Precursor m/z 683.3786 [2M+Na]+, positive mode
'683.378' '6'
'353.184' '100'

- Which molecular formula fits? C19H26N2O3
- MS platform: Bruker timsTOF Pro 2
- CE: 20 eV
- CCS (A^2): 244.9
